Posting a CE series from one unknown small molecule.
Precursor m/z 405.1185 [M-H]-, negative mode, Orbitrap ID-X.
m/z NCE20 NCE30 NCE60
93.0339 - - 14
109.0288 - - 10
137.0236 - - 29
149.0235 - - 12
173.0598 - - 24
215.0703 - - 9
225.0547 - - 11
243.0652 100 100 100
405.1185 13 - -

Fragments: 243.0652 C14H11O4-, 225.0547 C14H9O3-, 149.0235 C8H5O3-, 137.0236 C7H5O3-, 93.0339 C6H5O-
Formula: C20H22O9
Smiles: OCC1OC(Oc2c(O)cc(O)cc2C=Cc2ccc(O)cc2)C(O)C(O)C1O
Name: tetrahydroxyl diphenylethylene-2-o-glucoside
